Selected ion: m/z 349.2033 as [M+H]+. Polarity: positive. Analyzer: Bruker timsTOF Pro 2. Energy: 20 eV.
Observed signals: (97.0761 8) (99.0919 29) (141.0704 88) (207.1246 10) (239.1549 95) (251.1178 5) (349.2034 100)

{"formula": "C21H24N4O", "smiles": "N1(Cc2cccc3ccccc23)CCN(Cc2nnc(C3CC3)o2)CC1", "name": "1-[(5-cyclopropyl-1,3,4-oxadiazol-2-yl)methyl]-4-[(naphthalen-1-yl)methyl]piperazine"}
